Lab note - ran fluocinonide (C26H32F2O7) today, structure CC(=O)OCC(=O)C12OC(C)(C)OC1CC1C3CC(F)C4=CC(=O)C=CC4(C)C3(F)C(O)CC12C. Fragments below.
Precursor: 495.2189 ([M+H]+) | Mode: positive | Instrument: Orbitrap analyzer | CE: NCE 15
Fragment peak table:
121.064 59
253.122 42
277.122 36
291.138 56
309.148 31
319.133 79
337.143 100
357.150 44
